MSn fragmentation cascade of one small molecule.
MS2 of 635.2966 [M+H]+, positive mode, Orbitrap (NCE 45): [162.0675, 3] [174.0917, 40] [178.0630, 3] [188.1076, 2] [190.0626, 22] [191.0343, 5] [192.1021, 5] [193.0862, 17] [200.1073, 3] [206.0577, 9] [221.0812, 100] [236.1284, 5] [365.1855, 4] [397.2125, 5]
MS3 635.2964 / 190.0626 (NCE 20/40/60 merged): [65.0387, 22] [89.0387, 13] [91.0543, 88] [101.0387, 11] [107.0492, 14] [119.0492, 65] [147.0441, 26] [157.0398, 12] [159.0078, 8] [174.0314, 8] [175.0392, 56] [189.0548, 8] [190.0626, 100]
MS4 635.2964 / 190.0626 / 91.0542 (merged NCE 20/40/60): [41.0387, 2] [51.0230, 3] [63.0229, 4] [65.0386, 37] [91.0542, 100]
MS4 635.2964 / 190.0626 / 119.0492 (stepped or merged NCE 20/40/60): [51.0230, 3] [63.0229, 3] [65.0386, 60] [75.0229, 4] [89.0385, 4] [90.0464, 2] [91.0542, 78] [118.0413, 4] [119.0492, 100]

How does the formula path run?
C35H43N2O9+, minus C24H33N2O6 gives C11H10O3+, minus C4H3O3 gives C7H7+
C35H43N2O9+, minus C24H33N2O6 gives C11H10O3+, minus C3H3O2 gives C8H7O+
- Best-fit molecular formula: C35H42N2O9
- Translate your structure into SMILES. COC(=O)C1C2CC3c4[nH]c5cc(OC)ccc5c4CCN3CC2CC(OC(=O)C=Cc2cc(OC)c(OC)c(OC)c2)C1OC
- What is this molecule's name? rescinnamine
- Primary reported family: Apocynaceae
